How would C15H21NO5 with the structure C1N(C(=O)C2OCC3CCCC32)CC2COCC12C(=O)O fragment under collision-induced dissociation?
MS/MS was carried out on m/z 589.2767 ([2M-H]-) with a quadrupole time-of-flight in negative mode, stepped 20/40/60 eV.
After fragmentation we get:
154.088:3 C8H12NO2-
220.135:15 C13H18NO2-
250.145:5 C14H20NO3-
294.136:100 C15H20NO5-
